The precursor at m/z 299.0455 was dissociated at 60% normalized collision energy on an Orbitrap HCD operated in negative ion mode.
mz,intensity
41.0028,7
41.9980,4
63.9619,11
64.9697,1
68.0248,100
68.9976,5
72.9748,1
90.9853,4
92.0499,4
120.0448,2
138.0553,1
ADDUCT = [M-H]-
FORMULA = C10H12N4O5S
FRAGMENTS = 90.9853 C2H3O2S-, 68.9976 C3HO2-, 68.0248 C2H2N3-, 63.9619 O2S-, 41.9980 CNO-, 41.0028 C2HO-
CLASS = Organic acids and derivatives > Carboxylic acids and derivatives > Amino acids, peptides, and analogues
SMILES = CC1(Cn2ccnn2)C(C(=O)O)N2C(=O)CC2S1(=O)=O
NAME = Tazobactam
